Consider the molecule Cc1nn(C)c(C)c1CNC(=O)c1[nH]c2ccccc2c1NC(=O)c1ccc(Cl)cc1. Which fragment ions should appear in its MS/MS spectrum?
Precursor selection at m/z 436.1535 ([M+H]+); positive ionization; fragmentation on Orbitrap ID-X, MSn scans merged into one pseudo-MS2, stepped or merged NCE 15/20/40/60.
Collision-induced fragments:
m/z 42.0339/3% "C2H4N+", 56.0494/51%, 111.0915/5% "C6H11N2+", 123.0914/100% "C7H11N2+"
